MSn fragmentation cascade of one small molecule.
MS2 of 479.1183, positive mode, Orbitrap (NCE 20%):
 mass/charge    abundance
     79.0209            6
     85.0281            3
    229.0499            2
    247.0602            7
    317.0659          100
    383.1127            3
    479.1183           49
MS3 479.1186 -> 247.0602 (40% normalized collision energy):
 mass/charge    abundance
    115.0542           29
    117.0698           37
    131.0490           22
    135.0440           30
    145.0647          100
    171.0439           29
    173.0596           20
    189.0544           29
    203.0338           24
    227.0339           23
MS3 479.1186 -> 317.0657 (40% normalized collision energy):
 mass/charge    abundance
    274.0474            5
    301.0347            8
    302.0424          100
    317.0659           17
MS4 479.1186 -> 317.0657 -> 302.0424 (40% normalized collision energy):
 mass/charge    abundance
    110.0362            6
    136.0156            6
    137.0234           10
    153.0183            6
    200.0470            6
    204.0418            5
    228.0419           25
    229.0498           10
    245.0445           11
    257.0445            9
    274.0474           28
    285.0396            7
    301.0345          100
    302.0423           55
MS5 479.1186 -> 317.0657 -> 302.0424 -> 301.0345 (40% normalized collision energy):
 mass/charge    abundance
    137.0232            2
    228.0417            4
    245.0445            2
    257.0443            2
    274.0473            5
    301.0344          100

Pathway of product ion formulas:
C22H23O12+ -(C6H10O5)-> C16H13O7+ -(CH3)-> C15H10O7+ -(H)-> C15H9O7+
{"adduct": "[M+H]+", "formula": "C22H22O12", "smiles": "COc1c(-c2ccc(O)c(OC3OC(CO)C(O)C(O)C3O)c2)oc2cc(O)cc(O)c2c1=O"}
